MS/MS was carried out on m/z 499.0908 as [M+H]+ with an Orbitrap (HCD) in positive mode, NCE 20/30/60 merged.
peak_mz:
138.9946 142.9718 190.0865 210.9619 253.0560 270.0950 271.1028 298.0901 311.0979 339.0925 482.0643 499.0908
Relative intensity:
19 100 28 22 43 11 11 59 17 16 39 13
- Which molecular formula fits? C25H23ClN2O3S2
- Inferred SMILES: O=C1CC(c2ccc(N3CCOCC3)cc2)(c2ccsc2)NC(=O)C1Sc1ccccc1Cl
